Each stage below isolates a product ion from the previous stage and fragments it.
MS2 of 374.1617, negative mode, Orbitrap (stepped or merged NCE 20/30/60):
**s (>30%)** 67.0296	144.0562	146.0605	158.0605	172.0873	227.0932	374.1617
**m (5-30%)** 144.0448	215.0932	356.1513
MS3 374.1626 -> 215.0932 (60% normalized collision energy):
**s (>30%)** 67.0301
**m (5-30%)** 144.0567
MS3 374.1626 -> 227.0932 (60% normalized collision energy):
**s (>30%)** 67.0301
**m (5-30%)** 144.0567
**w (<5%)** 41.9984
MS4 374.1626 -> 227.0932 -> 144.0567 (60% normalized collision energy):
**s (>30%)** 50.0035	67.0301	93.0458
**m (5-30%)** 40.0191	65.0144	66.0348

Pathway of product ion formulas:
C21H20N5O2- -(C10H9NO)-> C11H11N4O-
C21H20N5O2- -(C9H9NO)-> C12H11N4O- -(C4H5NO)-> C8H6N3-
- State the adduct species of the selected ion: [M-H]-
- Molecular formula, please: C21H21N5O2
- Any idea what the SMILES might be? O=C(CCC1Cc2ccccc2NC1=O)NCc1ccc(-n2ccnc2)nc1
